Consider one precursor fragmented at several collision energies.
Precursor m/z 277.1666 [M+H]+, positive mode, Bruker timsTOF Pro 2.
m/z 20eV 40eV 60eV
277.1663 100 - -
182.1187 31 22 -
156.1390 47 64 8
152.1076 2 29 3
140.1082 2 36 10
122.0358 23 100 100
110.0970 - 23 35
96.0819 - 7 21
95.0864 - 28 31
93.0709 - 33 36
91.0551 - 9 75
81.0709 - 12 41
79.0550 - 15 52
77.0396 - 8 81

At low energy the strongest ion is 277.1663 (C14H21N4O2+), but at high energy 122.0358 (C5H4N3O+) outgrows it.
Q: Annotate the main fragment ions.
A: 182.1187 C10H16NO2+, 156.1390 C9H18NO+, 152.1076 C9H14NO+, 140.1082 C8H14NO+, 122.0358 C5H4N3O+, 110.0970 C7H12N+, 96.0819 C6H10N+, 95.0864 C7H11+
Q: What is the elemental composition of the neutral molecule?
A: C14H20N4O2
Q: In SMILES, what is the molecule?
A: O=C(Nc1cccnn1)N1CCC2(CCOCC2)CC1
